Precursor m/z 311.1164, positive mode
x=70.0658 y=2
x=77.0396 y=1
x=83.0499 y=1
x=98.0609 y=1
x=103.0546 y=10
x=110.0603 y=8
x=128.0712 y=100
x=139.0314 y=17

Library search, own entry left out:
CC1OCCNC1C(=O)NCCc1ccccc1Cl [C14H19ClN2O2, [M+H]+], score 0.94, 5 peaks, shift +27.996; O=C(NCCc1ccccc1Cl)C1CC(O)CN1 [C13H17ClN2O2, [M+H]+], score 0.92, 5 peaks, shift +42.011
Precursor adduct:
[M+H]+
Which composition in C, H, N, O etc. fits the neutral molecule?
C15H19ClN2O3
Determine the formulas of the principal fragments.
139.0314 C8H8Cl+, 128.0712 C6H10NO2+, 110.0603 C6H8NO+, 103.0546 C8H7+
Name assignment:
1-({[1-(2-chlorophenyl)ethyl]carbamoyl}methyl)pyrrolidine-3-carboxylic acid
2D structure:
CC(NC(=O)CN1CCC(C(=O)O)C1)c1ccccc1Cl
Instrument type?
Bruker timsTOF Pro 2
Collision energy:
40 eV
Collision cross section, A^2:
175.6
